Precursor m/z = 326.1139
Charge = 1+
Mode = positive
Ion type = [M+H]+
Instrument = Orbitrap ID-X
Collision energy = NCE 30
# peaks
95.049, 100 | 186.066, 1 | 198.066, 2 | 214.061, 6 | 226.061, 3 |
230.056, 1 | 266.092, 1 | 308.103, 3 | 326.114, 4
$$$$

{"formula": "C17H15N3O4", "smiles": "c1cn(-c2cccc(NC(=O)Cc3ccc(C)o3)c2)nc1C(=O)O"}
